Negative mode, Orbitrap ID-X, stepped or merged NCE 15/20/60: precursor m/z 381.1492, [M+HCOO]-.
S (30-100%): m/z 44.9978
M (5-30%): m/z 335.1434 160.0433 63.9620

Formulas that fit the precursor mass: C17H24N2O3S (+0.7 ppm), C20H20F4 (+2.6 ppm), C12H24F4N2O2S (+4.6 ppm); 25 CHNOPSFCl formulas within 5 ppm. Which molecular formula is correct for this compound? C17H24N2O3S. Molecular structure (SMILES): CC(C)c1ccccc1CNC(=O)N1CC2CCS(=O)(=O)C2C1.
